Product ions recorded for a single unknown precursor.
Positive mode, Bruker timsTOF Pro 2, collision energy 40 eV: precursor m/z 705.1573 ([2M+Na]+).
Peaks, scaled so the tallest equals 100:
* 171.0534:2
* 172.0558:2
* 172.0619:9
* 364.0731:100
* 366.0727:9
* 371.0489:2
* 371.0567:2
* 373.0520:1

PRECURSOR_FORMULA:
C34H30N6NaO6S2+
What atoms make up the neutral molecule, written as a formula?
C17H15N3O3S
Sum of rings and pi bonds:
12
Which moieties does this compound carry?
amide; aniline nitrogen; sulfonamide; benzene ring; pyridine
Structure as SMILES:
O=S(=O)(c1cccc2ncccc12)N(C)c1ccccc1C(N)=O
